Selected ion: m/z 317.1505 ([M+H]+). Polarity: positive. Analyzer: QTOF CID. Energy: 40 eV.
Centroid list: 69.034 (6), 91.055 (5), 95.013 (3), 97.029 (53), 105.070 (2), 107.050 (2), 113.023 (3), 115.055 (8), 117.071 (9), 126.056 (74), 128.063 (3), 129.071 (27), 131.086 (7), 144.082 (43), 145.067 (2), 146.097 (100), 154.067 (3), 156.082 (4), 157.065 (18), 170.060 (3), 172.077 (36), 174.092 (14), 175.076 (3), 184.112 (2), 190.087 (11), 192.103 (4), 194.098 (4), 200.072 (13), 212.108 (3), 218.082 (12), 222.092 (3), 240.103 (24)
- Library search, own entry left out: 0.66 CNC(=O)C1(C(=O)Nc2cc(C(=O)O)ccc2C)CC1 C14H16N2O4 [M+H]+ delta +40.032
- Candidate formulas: C20H19F3 (-2.1 ppm), C17H20N2O4 (+2.9 ppm), C15H17FN6O (-4.9 ppm); 46 CHNOPSFCl formulas within 10 ppm
- Formula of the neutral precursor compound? C17H20N2O4
- What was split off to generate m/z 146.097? C7H9NO4
- SMILES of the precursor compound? CNC(=O)C1(C(=O)N2CCC(C(=O)O)(c3ccccc3)C2)CC1
